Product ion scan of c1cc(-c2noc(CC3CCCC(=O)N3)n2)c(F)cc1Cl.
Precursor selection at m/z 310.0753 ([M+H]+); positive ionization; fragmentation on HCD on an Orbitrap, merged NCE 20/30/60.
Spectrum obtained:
strong (>30%): 55.0177 98.0600
medium (5-30%): 70.0649 171.0122 213.0226 310.0751
weak (<5%): 43.0178 55.0541
